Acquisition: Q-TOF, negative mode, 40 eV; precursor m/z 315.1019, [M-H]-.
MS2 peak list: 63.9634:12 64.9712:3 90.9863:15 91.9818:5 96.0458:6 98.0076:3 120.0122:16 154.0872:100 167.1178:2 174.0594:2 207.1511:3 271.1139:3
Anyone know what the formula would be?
C13H20N2O5S
Output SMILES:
OC(=O)C1CN(C(=O)CN2CCCS2(=O)=O)CC1C1CC1
